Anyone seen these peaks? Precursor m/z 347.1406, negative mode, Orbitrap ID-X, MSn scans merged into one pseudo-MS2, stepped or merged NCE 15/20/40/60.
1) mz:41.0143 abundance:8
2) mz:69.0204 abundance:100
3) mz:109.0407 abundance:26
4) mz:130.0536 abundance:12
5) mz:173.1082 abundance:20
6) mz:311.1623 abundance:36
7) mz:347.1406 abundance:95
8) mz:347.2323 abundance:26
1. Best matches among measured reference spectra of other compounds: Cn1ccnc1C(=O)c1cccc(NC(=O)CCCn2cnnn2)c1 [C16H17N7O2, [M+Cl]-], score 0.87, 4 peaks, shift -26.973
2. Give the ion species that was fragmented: [M+Cl]-
3. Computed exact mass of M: 312.1699
4. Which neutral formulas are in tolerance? C14H25N4O2P (-1.0 ppm), C10H22F2N6O3 (-3.0 ppm), C18H23F3O (+3.5 ppm), C18H26F2S (-3.6 ppm), C16H20N6O (+4.3 ppm); 16 CHNOPSFCl formulas within 5 ppm
5. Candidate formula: C16H20N6O
6. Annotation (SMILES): CC(C)n1ccc2c(NC(=O)CCCn3cnnn3)cccc21
